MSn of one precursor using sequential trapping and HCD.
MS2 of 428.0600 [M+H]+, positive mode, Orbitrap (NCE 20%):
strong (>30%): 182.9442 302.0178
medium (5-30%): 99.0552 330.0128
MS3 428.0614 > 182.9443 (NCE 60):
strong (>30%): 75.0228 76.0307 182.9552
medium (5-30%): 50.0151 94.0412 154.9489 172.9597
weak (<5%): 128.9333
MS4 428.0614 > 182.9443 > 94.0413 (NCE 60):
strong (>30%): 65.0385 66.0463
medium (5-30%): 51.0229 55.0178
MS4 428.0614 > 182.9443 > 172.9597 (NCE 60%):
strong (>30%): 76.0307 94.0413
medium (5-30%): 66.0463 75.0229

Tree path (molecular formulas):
C20H19BrN3O3+ -(C13H15N3O2)-> C7H4BrO+
Predicted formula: C20H18BrN3O3
Structure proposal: Cc1cc(NC(=O)C(Cc2ccccc2)NC(=O)c2ccccc2Br)no1
